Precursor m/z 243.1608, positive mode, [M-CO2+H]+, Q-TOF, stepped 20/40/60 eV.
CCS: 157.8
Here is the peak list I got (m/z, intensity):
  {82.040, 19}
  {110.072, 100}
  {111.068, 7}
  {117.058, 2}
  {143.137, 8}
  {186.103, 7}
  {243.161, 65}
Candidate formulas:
C15H18N4O2 (+1.3 ppm), C11H23FO7 (+2.0 ppm), C10H18F4N4O (+5.9 ppm), C7H23ClN8S (-7.5 ppm), C10H24FN2O4P (-8.5 ppm); 24 CHNOPSFCl formulas within 10 ppm
Neutral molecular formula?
C15H18N4O2
Key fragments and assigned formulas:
111.068 C4H7N4+; 110.072 C5H8N3+; 82.040 C3H4N3+
2D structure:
c12ccccc1C(C(=O)O)N(Cc1cn(CC)nn1)CC2
